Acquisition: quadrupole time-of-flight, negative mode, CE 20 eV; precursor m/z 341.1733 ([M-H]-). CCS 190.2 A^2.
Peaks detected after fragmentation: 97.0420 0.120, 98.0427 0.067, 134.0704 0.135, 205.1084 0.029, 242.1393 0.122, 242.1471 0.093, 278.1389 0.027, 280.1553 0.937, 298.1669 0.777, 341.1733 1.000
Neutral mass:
342.1804
The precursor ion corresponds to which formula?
C17H21N6O2-
Interpreted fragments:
134.0704 C7H8N3-, 97.0420 C4H5N2O-
m/z 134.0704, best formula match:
C7H8N3-
Going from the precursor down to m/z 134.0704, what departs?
C10H13N3O2
Determine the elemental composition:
C17H22N6O2
Substructure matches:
urea; pyrimidine
Structure, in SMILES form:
CCc1nc(C2(NC(=O)Nc3cnc(C4CC4)nc3)CCCC2)no1
